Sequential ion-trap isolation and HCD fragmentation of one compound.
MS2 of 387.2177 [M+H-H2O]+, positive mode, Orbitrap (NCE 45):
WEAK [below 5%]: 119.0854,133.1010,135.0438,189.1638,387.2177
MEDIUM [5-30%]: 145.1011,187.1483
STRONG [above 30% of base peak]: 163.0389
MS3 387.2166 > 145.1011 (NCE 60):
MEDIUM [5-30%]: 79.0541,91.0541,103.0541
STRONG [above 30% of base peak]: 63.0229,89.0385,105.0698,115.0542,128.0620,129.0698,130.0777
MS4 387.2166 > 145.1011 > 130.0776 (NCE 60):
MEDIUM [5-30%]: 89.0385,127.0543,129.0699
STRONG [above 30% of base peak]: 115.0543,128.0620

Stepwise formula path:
C23H31O5+ -(C12H18O5)-> C11H13+ -(CH3)-> C10H10+
Q: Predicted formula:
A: C23H32O6
Q: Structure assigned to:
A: Mer NF5003B
Q: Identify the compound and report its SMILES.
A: CC1CCC2C(C)(C)C(O)C(O)CC2(C)C12Cc1c(O)cc(CO)c(C=O)c1O2
Q: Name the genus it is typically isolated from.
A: Stachybotrys
